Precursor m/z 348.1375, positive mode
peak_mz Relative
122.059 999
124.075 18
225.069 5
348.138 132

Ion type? [M+H]+
Monoisotopic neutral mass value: 347.1304
Possible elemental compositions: C15H23F2N3S2 (+0.2 ppm), C17H21N3O3S (-0.4 ppm), C20H17F4N (+1.5 ppm), C12H22ClN7OS (+2.1 ppm); 35 CHNOPSFCl formulas within 5 ppm
Anyone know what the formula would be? C17H21N3O3S
So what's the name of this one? N-{1-[(6-METHOXYPYRIDIN-3-YL)METHYL]PYRROLIDIN-3-YL}BENZENESULFONAMIDE
What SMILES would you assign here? COc1ccc(CN2CCC(NS(=O)(=O)c3ccccc3)C2)cn1
Instrument: Orbitrap ID-X
Collision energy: NCE 20
